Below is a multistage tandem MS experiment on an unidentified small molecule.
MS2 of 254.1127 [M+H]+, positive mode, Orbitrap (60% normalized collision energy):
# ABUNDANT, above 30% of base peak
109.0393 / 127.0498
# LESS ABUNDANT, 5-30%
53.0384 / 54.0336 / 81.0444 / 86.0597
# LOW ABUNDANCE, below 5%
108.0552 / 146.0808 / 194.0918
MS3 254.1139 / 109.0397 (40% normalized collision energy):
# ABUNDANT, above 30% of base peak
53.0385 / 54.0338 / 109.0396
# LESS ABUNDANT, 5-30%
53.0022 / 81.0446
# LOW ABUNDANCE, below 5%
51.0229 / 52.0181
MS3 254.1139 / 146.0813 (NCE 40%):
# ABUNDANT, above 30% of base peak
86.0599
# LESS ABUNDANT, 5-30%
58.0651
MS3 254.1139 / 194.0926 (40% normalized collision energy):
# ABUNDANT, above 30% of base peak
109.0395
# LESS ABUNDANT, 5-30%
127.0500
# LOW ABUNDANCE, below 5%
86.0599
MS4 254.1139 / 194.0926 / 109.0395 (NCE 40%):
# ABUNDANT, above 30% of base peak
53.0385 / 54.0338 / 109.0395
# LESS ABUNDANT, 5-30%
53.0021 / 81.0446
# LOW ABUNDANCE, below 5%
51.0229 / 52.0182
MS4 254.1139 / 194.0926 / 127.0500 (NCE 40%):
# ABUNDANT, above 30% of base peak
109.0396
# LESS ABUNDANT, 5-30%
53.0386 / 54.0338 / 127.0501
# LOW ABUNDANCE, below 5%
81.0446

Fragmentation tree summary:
C11H16N3O4+, minus C6H11NO3 gives C5H5N2O+
C11H16N3O4+, minus C5H4N2O gives C6H12NO3+
C11H16N3O4+, minus C2H4O2 gives C9H12N3O2+, minus C4H7NO gives C5H5N2O+
MolecularFormula: C11H15N3O4
Inferred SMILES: Cc1cn[nH]c1C(=O)N1CCOCC1CC(=O)O
